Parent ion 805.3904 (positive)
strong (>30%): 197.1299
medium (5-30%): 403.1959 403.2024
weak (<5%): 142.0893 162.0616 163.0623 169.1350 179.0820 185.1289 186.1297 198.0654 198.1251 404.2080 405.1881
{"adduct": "[2M+H]+", "formula": "C20H26N4O5", "precursor_ion": "C40H53N8O10+", "fragments": "197.1299 C10H17N2O2+, 179.0820 C9H11N2O2+", "smiles": "COc1ccc(OCc2noc(CN3CCN(C(=O)C4CCCO4)CC3)n2)cc1", "instrument": "Bruker timsTOF Pro 2", "collision_energy": "40 eV", "ccs": "271.0"}
